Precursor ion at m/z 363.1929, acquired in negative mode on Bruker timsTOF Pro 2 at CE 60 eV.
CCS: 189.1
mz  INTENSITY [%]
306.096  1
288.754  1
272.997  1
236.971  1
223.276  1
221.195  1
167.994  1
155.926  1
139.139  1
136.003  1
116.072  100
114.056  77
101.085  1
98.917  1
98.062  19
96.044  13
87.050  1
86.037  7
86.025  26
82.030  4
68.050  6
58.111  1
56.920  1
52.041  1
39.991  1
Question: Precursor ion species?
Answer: [M+HCOO]-
Question: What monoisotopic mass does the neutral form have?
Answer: 318.1943
Question: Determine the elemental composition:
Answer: C18H26N2O3
Question: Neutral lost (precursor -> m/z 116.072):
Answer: C14H17NO3
Question: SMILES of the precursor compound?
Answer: O=C(NC1CCCC(c2ccccc2)C1)N1CC(O)CC1CO
